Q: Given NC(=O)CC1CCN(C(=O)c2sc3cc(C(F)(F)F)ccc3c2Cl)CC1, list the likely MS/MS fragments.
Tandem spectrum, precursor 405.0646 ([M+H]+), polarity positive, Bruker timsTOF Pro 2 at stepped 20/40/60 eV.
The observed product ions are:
**High (30-100%)** 262.9548 / 234.9598
**Mid (5-30%)** 405.0648 / 388.0381 / 190.9875
**Low (0-5%)** 199.9911
